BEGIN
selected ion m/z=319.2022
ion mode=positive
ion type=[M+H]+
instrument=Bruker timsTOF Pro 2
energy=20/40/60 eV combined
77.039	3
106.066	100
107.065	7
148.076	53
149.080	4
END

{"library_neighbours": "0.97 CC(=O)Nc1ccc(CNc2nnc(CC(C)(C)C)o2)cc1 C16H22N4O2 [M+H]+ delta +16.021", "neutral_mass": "318.1943", "candidate_formulas": "C15H27FN2O4 (-1.8 ppm), C18H26N2O3 (+1.8 ppm), C16H28F2N2S (+2.5 ppm), C18H29ClF2 (+7.3 ppm); 17 CHNOPSFCl formulas within 10 ppm", "formula": "C18H26N2O3", "diagnostic_ions": "77.039 = phenyl", "name": "N-[4-({7-ethyl-2,6-dioxa-9-azaspiro[4.5]decan-9-yl}methyl)phenyl]acetamide", "smiles": "CCC1CN(Cc2ccc(NC(C)=O)cc2)CC2(CCOC2)O1"}
